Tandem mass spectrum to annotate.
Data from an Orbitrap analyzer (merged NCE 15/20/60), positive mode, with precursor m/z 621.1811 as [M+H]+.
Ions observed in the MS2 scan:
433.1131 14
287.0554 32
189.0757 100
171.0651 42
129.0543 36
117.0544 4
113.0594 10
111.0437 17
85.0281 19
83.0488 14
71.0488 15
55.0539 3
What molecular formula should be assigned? C29H32O15
What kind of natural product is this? Shikimates and Phenylpropanoids; Flavonoids; Flavonols
Molecular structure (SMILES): CC(=O)OC1C(O)C(C)OC(Oc2c(-c3ccc(O)cc3)oc3cc(OC4OC(C)C(O)C(O)C4O)cc(O)c3c2=O)C1O
What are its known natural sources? Psacalium megaphyllum
